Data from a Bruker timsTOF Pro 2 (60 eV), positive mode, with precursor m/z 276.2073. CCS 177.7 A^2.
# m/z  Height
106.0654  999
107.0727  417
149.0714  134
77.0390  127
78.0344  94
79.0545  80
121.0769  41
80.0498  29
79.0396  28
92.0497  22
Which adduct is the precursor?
[M+H]+
Which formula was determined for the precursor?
C16H26N3O+
Which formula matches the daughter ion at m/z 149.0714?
C8H9N2O+
The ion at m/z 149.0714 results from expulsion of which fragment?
C8H17N
Formula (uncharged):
C16H25N3O
Write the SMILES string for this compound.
Cc1ncccc1CNC(=O)NC1CC1CC(C)(C)C
